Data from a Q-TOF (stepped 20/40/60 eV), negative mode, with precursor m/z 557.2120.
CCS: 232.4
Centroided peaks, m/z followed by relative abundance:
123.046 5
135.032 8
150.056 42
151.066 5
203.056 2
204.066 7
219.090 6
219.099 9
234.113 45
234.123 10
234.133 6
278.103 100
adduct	[2M-H]-
neutral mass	279.1107
formula	C14H17NO5
rdbe	7
smiles	COc1ccc(CNC(=O)C2(C(=O)O)CC2)cc1OC
